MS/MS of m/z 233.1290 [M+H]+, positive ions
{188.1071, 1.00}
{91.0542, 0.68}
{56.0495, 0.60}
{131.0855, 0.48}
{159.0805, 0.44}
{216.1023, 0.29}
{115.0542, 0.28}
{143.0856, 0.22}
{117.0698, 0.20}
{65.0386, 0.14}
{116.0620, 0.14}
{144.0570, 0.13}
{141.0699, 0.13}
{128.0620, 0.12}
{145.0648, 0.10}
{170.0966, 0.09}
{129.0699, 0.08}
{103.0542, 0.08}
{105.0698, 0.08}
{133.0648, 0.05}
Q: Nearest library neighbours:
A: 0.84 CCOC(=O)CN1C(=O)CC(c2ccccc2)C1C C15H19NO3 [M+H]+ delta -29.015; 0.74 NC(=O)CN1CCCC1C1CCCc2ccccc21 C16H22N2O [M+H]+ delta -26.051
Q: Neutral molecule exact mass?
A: 232.1212
Q: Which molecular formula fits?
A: C13H16N2O2
Q: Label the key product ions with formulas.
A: 216.1023 C13H14NO2+; 188.1071 C12H14NO+; 159.0805 C11H11O+; 143.0856 C11H11+; 131.0855 C10H11+; 115.0542 C9H7+; 91.0542 C7H7+; 56.0495 C3H6N+
Q: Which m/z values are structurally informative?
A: 91.0542 = benzyl/tropylium
Q: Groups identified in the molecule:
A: amide, lactam, benzene ring
Q: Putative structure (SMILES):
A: CC1C(c2ccccc2)CC(=O)N1CC(N)=O
Q: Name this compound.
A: E1R
Q: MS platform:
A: Orbitrap ID-X, MSn scans merged into one pseudo-MS2
Q: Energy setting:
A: stepped or merged NCE 15/20/40/60
